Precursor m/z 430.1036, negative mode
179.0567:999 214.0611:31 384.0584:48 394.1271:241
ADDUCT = [M+Cl]-
FORMULA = C18H17N7O4
RDBE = 14
SMILES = Cn1ccnc1C1(CNC(=O)c2ccc(-n3cc[nH]c3=O)cc2)NC(=O)NC1=O
INSTRUMENT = Orbitrap ID-X
COLLISION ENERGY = 20% (normalized)
